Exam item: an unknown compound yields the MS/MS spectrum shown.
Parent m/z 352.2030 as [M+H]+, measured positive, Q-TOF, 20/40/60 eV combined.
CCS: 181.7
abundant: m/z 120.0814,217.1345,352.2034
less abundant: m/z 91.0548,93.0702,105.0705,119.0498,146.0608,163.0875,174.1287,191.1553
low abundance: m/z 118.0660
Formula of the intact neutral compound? C21H25N3O2. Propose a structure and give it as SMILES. c1cccc(CN2CCCC2)c1CNC(=O)NC1COc2ccccc21.
